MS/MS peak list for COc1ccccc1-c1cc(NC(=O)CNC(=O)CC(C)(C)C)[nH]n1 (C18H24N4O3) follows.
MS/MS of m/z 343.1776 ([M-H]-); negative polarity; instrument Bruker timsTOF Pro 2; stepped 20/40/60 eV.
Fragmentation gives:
| m/z | rel. int. | ion |
|---|---|---|
| 144.0463 | 2 | C9H6NO- |
| 154.0877 | 6 | C8H12NO2- |
| 173.0593 | 35 |  |
| 188.0829 | 28 | C10H10N3O- |
| 200.0475 | 17 | C10H6N3O2- |
| 245.1047 | 50 | C12H13N4O2- |
| 343.1765 | 100 | C18H23N4O3- |
CCS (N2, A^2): 201.3
